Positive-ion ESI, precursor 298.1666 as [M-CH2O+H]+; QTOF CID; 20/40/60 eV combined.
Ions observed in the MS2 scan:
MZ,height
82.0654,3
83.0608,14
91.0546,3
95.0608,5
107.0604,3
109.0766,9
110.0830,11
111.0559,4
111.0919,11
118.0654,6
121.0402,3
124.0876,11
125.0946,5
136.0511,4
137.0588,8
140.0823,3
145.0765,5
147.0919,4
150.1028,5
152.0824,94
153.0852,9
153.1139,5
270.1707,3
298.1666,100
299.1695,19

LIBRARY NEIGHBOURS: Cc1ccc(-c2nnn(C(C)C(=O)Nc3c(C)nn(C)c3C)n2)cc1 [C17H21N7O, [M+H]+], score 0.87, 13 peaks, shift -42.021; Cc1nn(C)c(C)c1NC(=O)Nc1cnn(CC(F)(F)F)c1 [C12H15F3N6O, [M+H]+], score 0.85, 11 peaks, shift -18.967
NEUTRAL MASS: 327.1695
CANDIDATE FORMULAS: C9H23ClFN9O (+0.2 ppm), C17H21N5O2 (+1.1 ppm), C13H29NO6S (-5.1 ppm), C16H25NO6 (+5.2 ppm), C13H27ClFN3O3 (-8.0 ppm); 30 CHNOPSFCl formulas within 10 ppm
FORMULA: C17H21N5O2
FRAGMENTS: 152.0824 C7H10N3O+, 137.0588 C6H7N3O+, 124.0876 C6H10N3+, 118.0654 C8H8N+, 111.0919 C6H11N2+, 110.0830 C6H10N2+, 109.0766 C6H9N2+, 83.0608 C4H7N2+
RDBE: 10
SMILES: O=C1CN(C(=O)CNC(C)Cn2cc(C)cn2)c2ccccc2N1
